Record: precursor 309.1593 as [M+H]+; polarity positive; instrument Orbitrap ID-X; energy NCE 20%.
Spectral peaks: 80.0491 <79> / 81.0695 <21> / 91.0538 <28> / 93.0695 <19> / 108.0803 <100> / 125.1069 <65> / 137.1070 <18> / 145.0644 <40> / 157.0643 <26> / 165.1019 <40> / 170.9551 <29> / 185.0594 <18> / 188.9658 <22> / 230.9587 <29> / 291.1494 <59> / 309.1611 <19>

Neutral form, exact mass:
308.1525
Which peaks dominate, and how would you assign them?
125.1069 C7H13N2+, 108.0803 C7H10N+, 80.0491 C5H6N+
Composition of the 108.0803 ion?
C7H10N+
Formula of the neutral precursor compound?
C19H20N2O2
SMILES:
O=C(COc1ccc2ccccc2c1)NN=CC1CC=CCC1
